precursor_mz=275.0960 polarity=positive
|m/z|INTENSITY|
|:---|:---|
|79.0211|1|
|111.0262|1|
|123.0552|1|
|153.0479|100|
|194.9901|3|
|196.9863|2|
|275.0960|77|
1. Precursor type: [M+H]+
2. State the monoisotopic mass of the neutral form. 274.0888
3. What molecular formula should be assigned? C13H14N4OS
4. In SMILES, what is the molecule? Nc1nc2c(s1)CC(NC(=O)c1ccncc1)CC2
5. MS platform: Orbitrap ID-X
6. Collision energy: NCE 20
